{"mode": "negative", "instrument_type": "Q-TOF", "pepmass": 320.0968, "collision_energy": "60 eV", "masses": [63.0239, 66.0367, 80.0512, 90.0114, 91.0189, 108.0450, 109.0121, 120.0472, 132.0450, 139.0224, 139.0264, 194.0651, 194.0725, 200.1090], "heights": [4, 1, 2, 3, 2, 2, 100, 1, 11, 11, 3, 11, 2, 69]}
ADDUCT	[M-H]-
FORMULA	C16H19NO4S
SMILES	O=C(O)C1C2CCCC2CN1C(=O)c1cc2c(s1)CCOC2
NAME	2-{4H,6H,7H-thieno[3,2-c]pyran-2-carbonyl}-octahydrocyclopenta[c]pyrrole-1-carboxylic acid
